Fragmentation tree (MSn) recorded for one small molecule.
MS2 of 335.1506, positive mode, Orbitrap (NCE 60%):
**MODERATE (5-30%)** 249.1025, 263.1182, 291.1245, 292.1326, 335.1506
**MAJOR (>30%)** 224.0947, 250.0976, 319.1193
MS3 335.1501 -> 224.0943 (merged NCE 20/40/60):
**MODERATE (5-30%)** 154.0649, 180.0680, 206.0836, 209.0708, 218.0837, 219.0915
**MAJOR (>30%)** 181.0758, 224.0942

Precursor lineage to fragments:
C19H19N4O2+ -(C5H7N2O)-> C14H12N2O+
Adduct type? [M+H]+. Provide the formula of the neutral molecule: C19H18N4O2. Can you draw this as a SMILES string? COc1ccc(-c2nc3ccc(C4=NNC(=O)CC4C)cc3[nH]2)cc1. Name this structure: pimobendan.
